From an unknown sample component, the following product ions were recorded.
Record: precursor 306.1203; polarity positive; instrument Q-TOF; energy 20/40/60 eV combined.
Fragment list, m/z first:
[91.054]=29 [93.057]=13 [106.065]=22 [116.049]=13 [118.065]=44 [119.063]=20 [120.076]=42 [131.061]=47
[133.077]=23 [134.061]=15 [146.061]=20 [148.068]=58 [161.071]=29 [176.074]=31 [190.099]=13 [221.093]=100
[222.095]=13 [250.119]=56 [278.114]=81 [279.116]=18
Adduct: [M+H]+
Neutral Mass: 305.1124
Precursor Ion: C13H16N5O4+
Formula: C13H15N5O4
Smiles: COC(=O)COc1ccc(NC(=O)Cn2cnnn2)c(C)c1
